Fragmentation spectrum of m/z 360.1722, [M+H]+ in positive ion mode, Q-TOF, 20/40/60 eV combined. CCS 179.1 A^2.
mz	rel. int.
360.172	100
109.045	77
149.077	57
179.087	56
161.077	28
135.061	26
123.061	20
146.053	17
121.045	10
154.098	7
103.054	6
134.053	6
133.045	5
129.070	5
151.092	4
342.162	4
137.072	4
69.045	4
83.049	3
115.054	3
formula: C19H22FN3O3
smiles: O=C(NC1CC(O)C1n1cccn1)C1(c2cccc(F)c2)CCOCC1
